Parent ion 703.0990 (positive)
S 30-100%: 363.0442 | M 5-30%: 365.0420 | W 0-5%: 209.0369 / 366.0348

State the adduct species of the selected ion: [2M+Na]+. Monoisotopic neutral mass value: 340.0551. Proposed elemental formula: C14H16N2O4S2. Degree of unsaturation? 8. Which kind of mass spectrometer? Bruker timsTOF Pro 2. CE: 40 eV. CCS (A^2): 246.9.
